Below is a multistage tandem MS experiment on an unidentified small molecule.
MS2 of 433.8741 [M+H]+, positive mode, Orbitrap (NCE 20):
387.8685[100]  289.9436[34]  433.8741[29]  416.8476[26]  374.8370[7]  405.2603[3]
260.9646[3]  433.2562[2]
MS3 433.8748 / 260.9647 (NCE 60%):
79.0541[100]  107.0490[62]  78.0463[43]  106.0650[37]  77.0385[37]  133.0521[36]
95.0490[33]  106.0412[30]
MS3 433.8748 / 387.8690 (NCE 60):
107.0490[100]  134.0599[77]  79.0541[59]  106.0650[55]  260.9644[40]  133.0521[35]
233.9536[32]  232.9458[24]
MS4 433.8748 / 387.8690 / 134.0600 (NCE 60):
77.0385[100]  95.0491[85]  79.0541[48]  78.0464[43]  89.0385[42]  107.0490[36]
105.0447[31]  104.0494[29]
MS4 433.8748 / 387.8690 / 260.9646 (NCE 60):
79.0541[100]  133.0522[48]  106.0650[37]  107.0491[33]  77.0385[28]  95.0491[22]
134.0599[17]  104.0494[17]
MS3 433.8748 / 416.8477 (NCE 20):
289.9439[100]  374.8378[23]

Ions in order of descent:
C9H10I2NO3+, minus CH2IO2 gives C8H8INO+
C9H10I2NO3+, minus CH2O2 gives C8H8I2NO+, minus I2 gives C8H8NO+
C9H10I2NO3+, minus CH2O2 gives C8H8I2NO+, minus I gives C8H8INO+
C9H10I2NO3+, minus H3N gives C9H7I2O3+
Q: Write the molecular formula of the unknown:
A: C9H9I2NO3
Q: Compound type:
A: Organic acids and derivatives > Carboxylic acids and derivatives
Q: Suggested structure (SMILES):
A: NC(Cc1cc(I)c(O)c(I)c1)C(=O)O
Q: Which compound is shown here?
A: 3,5-Diiodo-L-tyrosine
Q: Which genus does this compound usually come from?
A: Homo
